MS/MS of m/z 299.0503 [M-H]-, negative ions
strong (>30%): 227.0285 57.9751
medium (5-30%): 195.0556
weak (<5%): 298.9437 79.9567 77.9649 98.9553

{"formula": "C15H12N2O3S", "fragments": "227.0285 C12H7N2OS-; 195.0556 C12H7N2O-; 79.9567 O3S-", "groups": "carboxylic acid; thioether; benzene ring", "smiles": "O=C(O)CCSc1nnc(-c2ccc3ccccc3c2)o1", "instrument": "Orbitrap ID-X", "collision_energy": "NCE 20/45/60 merged"}
